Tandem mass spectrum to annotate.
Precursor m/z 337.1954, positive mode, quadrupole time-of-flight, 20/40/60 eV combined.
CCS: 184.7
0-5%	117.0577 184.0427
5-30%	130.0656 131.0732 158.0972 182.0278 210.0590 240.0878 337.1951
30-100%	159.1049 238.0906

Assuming [M+H]+, what neutral mass results? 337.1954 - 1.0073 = 336.1881 Da.
formula_candidates=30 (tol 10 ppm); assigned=C18H28N2O2S; error=+2.9 ppm; rdbe=6
Assigned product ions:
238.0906 C12H16NO2S+, loss of C6H13N
159.1049 C11H13N+, loss of C7H16NO2S
158.0972 C11H12N+, loss of C7H17NO2S
131.0732 C9H9N+, loss of C9H20NO2S
130.0656 C9H8N+, loss of C9H21NO2S
Identified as CS(=O)(=O)c1ccc(N2CCCC(N3CCCCCC3)C2)cc1 (molecular formula C18H28N2O2S).
